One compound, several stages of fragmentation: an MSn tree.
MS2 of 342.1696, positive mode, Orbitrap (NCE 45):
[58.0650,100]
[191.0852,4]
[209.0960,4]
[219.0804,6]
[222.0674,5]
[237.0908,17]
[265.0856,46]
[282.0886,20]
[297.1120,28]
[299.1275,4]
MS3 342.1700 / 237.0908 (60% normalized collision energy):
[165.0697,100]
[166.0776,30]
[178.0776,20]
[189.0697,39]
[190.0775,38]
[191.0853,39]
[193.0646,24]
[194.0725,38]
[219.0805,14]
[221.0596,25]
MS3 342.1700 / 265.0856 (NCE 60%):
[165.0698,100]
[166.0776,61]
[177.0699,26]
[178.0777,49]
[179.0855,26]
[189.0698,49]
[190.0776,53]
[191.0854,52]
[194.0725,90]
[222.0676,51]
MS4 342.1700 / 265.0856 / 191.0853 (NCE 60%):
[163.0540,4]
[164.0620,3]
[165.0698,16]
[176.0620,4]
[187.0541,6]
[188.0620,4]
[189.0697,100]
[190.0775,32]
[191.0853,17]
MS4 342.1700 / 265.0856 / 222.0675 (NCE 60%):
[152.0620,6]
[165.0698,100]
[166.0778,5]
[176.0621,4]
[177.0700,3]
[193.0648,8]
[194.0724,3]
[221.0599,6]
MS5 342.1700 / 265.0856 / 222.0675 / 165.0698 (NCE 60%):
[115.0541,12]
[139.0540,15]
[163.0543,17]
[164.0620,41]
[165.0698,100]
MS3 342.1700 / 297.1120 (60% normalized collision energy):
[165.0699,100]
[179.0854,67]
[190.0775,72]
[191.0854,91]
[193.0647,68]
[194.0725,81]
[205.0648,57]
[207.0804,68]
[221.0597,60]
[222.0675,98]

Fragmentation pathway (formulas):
C20H24NO4+, minus C4H11NO2 gives C16H13O2+
C20H24NO4+, minus C3H11NO gives C17H13O3+, minus C2H3O gives C15H10O2+
C20H24NO4+, minus C2H7N gives C18H17O4+
Adduct: [M]+
Formula: C20H24NO4+
Smiles: COc1ccc2c(c1O)-c1c(O)c(OC)cc3c1C(C2)[N+](C)(C)CC3
Name: Magnoflorine
Reported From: Thalictrum minus, Phellodendron amurense, among others
